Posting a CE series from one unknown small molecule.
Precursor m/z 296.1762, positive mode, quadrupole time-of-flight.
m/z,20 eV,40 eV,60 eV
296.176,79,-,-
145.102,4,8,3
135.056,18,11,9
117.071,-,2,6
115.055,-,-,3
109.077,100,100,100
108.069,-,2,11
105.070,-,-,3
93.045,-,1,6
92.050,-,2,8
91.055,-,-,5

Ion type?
[M+H]+
Formula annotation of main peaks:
135.056 C7H7N2O+, 109.077 C6H9N2+, 108.069 C6H8N2+
What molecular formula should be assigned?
C18H21N3O
Translate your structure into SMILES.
Cc1cnccc1NC(=O)NC1CC(C)(C)c2ccccc21
